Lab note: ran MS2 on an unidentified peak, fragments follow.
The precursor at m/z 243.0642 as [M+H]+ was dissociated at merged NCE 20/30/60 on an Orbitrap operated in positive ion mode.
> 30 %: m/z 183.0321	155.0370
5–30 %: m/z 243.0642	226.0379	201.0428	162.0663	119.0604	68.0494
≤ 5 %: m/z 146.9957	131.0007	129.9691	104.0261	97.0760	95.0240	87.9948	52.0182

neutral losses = H3N (ammonia) to 226.0379
formula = C9H11ClN4O2
name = Tipiracil
smiles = N=C1CCCN1Cc1nc(O)nc(O)c1Cl
